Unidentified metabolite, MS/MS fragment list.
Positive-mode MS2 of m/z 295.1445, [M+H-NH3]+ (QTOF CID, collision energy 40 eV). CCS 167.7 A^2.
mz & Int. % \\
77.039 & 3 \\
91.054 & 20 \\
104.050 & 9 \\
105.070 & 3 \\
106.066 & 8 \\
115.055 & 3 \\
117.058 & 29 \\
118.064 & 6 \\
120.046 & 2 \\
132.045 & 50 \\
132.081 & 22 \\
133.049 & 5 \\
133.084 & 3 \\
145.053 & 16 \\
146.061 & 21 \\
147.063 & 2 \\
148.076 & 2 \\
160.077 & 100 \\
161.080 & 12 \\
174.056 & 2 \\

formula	C18H21N3O2
smiles	c1(N(CC)C(=O)CNc2cccc(C)c2C(N)=O)ccccc1
